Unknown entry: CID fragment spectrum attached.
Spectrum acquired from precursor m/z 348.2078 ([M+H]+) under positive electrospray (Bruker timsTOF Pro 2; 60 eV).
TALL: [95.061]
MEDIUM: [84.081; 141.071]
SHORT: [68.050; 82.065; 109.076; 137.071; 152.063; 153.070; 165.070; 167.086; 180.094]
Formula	C22H25N3O
Rdbe	12
Smiles	Cn1cc(CCC(=O)N2CCC(c3cccc4ccccc34)CC2)cn1
